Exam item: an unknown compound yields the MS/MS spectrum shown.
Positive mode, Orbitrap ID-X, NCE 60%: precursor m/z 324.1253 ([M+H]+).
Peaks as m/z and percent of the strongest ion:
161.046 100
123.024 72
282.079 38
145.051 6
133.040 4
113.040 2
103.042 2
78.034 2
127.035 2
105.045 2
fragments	282.079 C14H9FN5O+
neutral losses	C3H6 (propene) to 282.079
formula	C17H14FN5O
groups	benzene ring; aryl fluoride
name	6-[5-(4-FLUOROPHENYL)-1,2,4-OXADIAZOL-3-YL]-1-(PROPAN-2-YL)-1H-1,2,3-BENZOTRIAZOLE
smiles	CC(C)n1nnc2ccc(-c3noc(-c4ccc(F)cc4)n3)cc21
